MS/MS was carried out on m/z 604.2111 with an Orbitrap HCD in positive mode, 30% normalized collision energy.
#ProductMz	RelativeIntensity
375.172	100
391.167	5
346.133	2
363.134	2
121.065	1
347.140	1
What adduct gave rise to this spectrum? [M+H]+. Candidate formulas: C32H33N3O7S (-0.2 ppm), C23H36ClF6NO8 (+0.8 ppm), C28H32F2N5O6P (-3.3 ppm), C29H38F4NO2PS2 (+3.4 ppm), C20H36ClF6N7OS2 (+3.8 ppm); 335 CHNOPSFCl formulas within 5 ppm. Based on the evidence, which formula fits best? C32H33N3O7S. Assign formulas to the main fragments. 375.172 C23H23N2O3+. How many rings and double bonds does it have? 18. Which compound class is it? Pyrroloquinolines. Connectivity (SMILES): CCOc1c2c(c(OCC)c3ncccc13)CN(c1ccc(CS(=O)(=O)NC(=O)Cc3ccccc3OC)cc1C)C2=O.
